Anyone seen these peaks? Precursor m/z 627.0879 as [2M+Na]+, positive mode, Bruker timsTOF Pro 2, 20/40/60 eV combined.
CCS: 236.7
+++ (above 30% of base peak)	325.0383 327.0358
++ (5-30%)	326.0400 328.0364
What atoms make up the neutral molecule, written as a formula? C12H15ClN2O3S. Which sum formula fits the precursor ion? C24H30Cl2N4NaO6S2+.
